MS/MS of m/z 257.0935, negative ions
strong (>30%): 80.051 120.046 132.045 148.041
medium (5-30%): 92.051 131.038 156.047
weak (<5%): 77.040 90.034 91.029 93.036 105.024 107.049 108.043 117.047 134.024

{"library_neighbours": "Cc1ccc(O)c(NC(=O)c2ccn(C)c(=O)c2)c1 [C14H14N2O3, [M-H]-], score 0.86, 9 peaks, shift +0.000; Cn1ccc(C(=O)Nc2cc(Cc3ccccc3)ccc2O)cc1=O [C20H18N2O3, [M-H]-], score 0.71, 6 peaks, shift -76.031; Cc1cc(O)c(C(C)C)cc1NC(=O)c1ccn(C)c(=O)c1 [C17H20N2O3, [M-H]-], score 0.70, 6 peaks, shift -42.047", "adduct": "[M-H]-", "formula": "C14H14N2O3", "smiles": "c1c(C(=O)Nc2cccc(C)c2O)ccn(C)c1=O", "instrument": "Bruker timsTOF Pro 2", "collision_energy": "60 eV", "ccs": "160.9"}
